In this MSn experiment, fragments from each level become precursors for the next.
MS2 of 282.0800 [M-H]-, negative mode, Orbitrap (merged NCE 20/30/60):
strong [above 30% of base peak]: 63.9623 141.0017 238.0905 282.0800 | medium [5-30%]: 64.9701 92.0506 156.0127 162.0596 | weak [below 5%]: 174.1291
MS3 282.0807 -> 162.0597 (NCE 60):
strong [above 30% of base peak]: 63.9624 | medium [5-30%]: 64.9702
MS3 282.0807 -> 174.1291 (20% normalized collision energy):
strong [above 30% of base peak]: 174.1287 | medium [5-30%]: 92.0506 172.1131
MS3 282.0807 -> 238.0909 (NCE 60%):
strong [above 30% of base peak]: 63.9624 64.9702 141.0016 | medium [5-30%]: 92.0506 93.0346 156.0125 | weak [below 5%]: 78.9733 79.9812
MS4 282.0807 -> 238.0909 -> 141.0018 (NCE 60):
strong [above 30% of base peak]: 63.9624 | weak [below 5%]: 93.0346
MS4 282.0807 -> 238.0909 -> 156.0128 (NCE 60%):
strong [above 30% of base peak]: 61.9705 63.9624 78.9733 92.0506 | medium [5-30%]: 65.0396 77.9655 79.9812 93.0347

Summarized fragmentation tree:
C13H16NO4S- -(C7H4O2)-> C6H12NO2S-
C13H16NO4S- -(CO2)-> C12H16NO2S- -(C6H11N)-> C6H5O2S-
C13H16NO4S- -(CO2)-> C12H16NO2S- -(C6H10)-> C6H6NO2S-
Which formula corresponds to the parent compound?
C13H17NO4S
Any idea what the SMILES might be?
O=C(O)CC1CCCN(S(=O)(=O)c2ccccc2)C1
